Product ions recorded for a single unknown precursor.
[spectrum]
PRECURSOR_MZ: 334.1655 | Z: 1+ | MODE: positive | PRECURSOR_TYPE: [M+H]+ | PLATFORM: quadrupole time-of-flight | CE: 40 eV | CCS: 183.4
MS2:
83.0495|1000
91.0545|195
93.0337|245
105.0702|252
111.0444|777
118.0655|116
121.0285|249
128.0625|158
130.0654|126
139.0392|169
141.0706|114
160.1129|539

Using [M+H]+, the arithmetic 334.1655 - 1.0073 gives 333.1582 Da for M.
Of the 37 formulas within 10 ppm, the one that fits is C18H23NO5 (+1.8 ppm, RDBE 8).
Explaining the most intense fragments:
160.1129 C11H14N+, loss of C7H10O5
121.0285 C7H5O2+, loss of C11H19NO3
111.0444 C6H7O2+, loss of C12H17NO3
105.0702 C8H9+, loss of C10H15NO5
83.0495 C5H7O+, loss of C13H17NO4
Annotated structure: (1R,2S,3R)-5-(2-methyl-6-phenylmorpholine-4-carbonyl)cyclohex-4-ene-1,2,3-triol (C18H23NO5), CC1CN(C(=O)C2=CC(O)C(O)C(O)C2)CC(c2ccccc2)O1
Closely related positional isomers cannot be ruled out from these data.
